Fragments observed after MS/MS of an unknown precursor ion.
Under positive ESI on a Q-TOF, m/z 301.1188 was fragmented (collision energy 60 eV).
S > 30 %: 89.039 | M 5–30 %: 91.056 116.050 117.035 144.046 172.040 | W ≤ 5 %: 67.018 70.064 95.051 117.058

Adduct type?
[M+H]+
What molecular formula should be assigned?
C16H16N2O4
Anyone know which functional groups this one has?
carboxylic acid, amide, benzene ring
Structure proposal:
O=C(O)CC1(NC(=O)c2cccc(-c3cnco3)c2)CCC1
So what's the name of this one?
2-{1-[3-(1,3-oxazol-5-yl)benzamido]cyclobutyl}acetic acid
